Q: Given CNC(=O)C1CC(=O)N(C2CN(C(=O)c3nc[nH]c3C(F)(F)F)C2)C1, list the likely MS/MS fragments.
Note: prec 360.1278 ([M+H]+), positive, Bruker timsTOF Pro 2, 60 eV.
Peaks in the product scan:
x = [94.0660,96.0814,98.0607,114.0555,115.0113,115.9949,122.0605,126.0557,135.0170,140.0723,143.0057,163.0119,181.0215,197.0647]
I = [4,4,3,4,3,13,6,19,17,3,25,100,3,3]
ann = ["","C6H10N+","C5H8NO+","C5H8NO2+","","","C7H8NO+","","C4H2F3N2+","","C5HF2N2O+","C5H2F3N2O+","",""]
Ion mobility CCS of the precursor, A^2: 174.8
